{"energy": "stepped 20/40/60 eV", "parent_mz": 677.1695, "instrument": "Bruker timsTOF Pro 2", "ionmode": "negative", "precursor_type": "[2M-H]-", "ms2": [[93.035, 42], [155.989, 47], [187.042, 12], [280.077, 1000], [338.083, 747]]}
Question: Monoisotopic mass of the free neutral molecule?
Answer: 339.0889
Question: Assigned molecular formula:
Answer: C14H17N3O5S
Question: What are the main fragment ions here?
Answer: 93.035 C6H5O-
Question: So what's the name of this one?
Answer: 2-(4-{[1-(propan-2-yl)-1H-pyrazol-3-yl]sulfamoyl}phenoxy)acetic acid
Question: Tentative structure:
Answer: CC(C)n1ccc(NS(=O)(=O)c2ccc(OCC(=O)O)cc2)n1
